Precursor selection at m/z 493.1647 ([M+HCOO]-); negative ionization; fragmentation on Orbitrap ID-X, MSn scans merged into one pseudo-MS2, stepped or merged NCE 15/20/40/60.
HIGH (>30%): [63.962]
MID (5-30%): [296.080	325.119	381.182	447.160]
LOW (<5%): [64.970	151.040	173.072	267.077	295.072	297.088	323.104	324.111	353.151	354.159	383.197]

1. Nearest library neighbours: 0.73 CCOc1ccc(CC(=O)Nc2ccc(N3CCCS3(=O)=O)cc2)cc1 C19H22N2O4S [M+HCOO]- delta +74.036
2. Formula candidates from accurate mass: C20H30F2N2O3S2 (-0.2 ppm), C16H26F5N4O3P (+0.5 ppm), C22H28N2O6S (-0.7 ppm), C25H33ClOS2 (+0.8 ppm), C28H23F3O2 (+3.3 ppm); 119 CHNOPSFCl formulas within 5 ppm
3. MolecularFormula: C22H28N2O6S
4. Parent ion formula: C23H29N2O8S-
5. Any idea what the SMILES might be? CCOc1cc(C(=O)Nc2ccc(N3CCCS3(=O)=O)cc2)cc(OCC)c1OCC
